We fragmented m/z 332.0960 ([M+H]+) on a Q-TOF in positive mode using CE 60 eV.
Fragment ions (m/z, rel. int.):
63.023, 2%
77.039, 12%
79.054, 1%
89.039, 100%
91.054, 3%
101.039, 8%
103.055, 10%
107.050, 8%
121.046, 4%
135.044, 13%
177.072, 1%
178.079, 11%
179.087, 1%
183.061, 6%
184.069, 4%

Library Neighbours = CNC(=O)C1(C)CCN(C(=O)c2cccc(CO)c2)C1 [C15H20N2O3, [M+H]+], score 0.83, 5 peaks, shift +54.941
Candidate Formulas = C17H17NO4S (+2.7 ppm), C10H12ClF2N9 (+4.5 ppm), C11H17ClF3N3O3 (-7.0 ppm); 68 CHNOPSFCl formulas within 10 ppm
Formula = C17H17NO4S
Smiles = CN(C(=O)c1cccc(CO)c1)C1CS(=O)(=O)c2ccccc21
Name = N-(1,1-dioxo-2,3-dihydro-1lambda6-benzothiophen-3-yl)-3-(hydroxymethyl)-N-methylbenzamide
